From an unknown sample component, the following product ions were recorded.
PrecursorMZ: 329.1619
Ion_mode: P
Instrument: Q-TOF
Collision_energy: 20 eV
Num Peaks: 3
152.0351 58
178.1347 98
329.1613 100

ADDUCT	[M+H]+
NEUTRAL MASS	328.1535
PRECURSOR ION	C17H21N4O3+
FORMULA	C17H20N4O3
RDBE	10
SMILES	COc1cc(=O)[nH]cc1C(=O)N1CCN(c2cnccc2C)CC1
